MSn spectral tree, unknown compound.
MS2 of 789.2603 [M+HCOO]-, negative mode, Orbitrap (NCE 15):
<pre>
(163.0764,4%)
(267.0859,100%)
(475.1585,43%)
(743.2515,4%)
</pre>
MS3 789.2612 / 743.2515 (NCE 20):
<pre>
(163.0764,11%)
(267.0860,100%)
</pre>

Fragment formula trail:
C38H45O18-, minus CH2O2 gives C37H43O16-
Question: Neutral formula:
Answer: C37H44O16
Question: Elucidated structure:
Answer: CC(=O)OC(C)C(O)(Cc1ccc(O)cc1)C(=O)OC(C)C(O)(Cc1ccc(O)cc1)C(=O)OCc1ccc(OC2OC(CO)C(O)C(O)C2O)cc1
